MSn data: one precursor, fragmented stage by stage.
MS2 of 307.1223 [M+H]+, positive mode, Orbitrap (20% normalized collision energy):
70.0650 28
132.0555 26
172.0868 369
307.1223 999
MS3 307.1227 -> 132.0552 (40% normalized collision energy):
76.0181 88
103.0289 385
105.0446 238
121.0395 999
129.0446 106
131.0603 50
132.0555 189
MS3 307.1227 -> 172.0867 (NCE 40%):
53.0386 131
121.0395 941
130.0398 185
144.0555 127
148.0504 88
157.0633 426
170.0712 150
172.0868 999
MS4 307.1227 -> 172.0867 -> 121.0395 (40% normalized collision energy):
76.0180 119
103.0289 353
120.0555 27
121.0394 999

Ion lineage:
C14H19N4O2S+ -(C7H13NO2S)-> C7H6N3+
C14H19N4O2S+ -(C4H9NO2S)-> C10H10N3+
Which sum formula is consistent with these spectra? C14H18N4O2S. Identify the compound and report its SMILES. CN(C1CCN(c2ccc(C#N)cn2)C1)S(=O)(=O)C1CC1.
